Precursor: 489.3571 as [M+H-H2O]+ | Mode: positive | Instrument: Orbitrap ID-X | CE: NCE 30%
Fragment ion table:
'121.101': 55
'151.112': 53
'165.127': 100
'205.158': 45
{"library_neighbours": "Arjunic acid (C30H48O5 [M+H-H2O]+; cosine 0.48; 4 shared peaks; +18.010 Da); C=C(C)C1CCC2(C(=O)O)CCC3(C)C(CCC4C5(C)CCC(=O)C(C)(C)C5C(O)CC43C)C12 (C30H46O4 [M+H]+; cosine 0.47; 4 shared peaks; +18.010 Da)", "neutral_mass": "506.3607", "candidate_formulas": "C24H43FN10O (-0.3 ppm), C30H50O6 (-0.7 ppm), C27H42N10 (+2.0 ppm), C23H47FN6O5 (+2.4 ppm), C24H46N10S (-4.7 ppm); 29 CHNOPSFCl formulas within 5 ppm", "formula": "C30H50O6", "class": "Triterpenoids", "smiles": "O1C(C(O)C(C)(C)O)CC(C)C2(O)C1CC1(C)C3(C)CCC4C(C)(C)C(=O)CCC4(C)C3CCC21O"}
